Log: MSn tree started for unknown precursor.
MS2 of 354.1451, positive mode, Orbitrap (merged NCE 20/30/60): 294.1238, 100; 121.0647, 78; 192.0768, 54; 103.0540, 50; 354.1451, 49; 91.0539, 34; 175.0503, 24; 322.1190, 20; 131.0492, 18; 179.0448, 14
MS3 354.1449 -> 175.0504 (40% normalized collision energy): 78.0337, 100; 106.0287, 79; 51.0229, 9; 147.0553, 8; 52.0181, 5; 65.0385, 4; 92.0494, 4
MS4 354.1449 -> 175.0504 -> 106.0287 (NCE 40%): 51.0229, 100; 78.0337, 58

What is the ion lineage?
C19H20N3O4+ -(C10H13NO2)-> C9H7N2O2+
1. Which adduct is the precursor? [M+H]+
2. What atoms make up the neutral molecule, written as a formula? C19H19N3O4
3. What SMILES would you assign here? COC(=O)C(Cc1ccccc1)NC(=O)c1cc(C)nc2onc(C)c12
